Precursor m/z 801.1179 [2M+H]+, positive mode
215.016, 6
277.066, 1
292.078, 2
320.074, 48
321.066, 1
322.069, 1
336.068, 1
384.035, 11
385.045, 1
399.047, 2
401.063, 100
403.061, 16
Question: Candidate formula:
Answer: C19H16N2O4S2
Question: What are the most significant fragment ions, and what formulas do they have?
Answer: 320.074 C19H14NO2S+, 215.016 C12H7O2S+
Question: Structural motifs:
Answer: amide; sulfonamide; benzene ring; thiophene
Question: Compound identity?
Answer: N-[(4-sulfamoylphenyl)methyl]-4H-thieno[3,2-c]chromene-2-carboxamide
Question: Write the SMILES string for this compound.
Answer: NS(=O)(=O)c1ccc(CNC(=O)c2cc3c(s2)-c2ccccc2OC3)cc1
Question: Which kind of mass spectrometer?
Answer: Bruker timsTOF Pro 2
Question: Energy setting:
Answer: stepped 20/40/60 eV
Question: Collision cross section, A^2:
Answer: 264.3
